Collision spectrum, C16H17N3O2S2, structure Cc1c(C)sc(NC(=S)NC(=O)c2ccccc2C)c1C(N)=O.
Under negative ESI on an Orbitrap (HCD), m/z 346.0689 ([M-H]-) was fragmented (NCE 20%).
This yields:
tall: 210.9994 [C8H7N2OS2-] | medium: 57.9751 [CNS-]	134.0603 [C8H8NO-]	169.0431 [C7H9N2OS-] | short: 135.0556	194.0383	312.0801	346.0677 [C16H16N3O2S2-]
